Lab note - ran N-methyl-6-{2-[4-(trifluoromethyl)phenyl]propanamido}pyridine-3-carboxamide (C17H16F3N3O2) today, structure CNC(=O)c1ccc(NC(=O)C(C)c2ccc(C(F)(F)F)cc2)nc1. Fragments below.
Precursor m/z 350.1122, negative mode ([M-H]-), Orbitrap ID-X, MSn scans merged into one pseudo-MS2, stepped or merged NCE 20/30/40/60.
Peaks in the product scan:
41.9984 0.53,
93.0458 0.67,
119.0251 0.46,
133.0457 0.21,
150.0671 0.18,
153.0520 0.69,
173.0579 0.57,
176.0460 1.00
